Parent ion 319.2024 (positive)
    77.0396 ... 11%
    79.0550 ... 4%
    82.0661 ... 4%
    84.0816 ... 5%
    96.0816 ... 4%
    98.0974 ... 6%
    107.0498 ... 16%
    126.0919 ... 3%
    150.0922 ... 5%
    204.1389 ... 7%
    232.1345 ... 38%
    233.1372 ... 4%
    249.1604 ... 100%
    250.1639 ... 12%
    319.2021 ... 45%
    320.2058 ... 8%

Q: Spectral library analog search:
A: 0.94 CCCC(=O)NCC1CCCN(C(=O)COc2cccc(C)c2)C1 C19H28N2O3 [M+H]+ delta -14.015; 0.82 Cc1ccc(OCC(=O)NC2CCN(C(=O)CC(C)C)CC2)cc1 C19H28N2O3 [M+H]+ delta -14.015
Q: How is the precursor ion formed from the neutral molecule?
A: [M+H]+
Q: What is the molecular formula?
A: C18H26N2O3
Q: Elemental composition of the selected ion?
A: C18H27N2O3+
Q: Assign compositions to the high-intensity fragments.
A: 249.1604 C14H21N2O2+, 232.1345 C14H18NO2+, 204.1389 C13H18NO+, 150.0922 C9H12NO+, 107.0498 C7H7O+, 98.0974 C6H12N+, 84.0816 C5H10N+, 77.0396 C6H5+
Q: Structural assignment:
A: O=C(CCC)NCC1CCCN(C(=O)COc2ccccc2)C1
Q: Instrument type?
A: Bruker timsTOF Pro 2
Q: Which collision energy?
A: 20/40/60 eV combined
Q: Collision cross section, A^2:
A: 176.4
